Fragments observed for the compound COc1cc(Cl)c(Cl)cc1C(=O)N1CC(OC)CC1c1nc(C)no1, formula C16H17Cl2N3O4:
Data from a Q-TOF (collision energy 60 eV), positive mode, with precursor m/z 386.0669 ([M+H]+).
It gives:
moz: [108.984, 111.000, 131.953, 144.961, 159.948, 172.967, 187.943, 202.967]
rel_int: [5, 14, 8, 32, 100, 8, 33, 72]
annotation: ["C6H2Cl+", "C6H4Cl+", "C5H2Cl2+", "C6H3Cl2+", null, null, null, "C8H5Cl2O2+"]
CCS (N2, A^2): 185.5
